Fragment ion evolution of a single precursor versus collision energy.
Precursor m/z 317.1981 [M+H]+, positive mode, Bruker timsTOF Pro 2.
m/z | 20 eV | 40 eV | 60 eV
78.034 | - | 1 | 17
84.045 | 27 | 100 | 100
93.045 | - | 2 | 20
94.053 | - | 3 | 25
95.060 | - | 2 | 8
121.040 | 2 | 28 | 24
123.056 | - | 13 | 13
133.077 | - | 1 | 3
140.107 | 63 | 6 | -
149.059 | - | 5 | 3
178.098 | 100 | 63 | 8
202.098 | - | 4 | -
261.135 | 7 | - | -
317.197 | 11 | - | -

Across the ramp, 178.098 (C9H12N3O+) is the base peak at the low end and 84.045 (C4H6NO+) at the high end.
fragments: 178.098 C9H12N3O+, 140.107 C8H14NO+, 123.056 C6H7N2O+, 121.040 C6H5N2O+, 94.053 C5H6N2+, 93.045 C5H5N2+, 84.045 C4H6NO+, 78.034 C5H4N+
formula: C17H24N4O2
smiles: C=CCNC(=O)c1ccc(NC2CC(=O)N(C(C)(C)C)C2)nc1
